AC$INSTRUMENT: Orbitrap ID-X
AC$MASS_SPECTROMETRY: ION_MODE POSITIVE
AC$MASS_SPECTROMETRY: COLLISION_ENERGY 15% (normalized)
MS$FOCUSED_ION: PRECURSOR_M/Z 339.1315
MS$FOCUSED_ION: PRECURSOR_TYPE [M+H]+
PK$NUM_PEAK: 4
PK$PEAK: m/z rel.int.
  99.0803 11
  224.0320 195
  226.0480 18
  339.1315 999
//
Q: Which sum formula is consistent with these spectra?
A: C17H17F3N2O2
Q: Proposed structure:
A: c1ccc2ncc(C(=O)NCC3CCCOC3)c(C(F)(F)F)c2c1
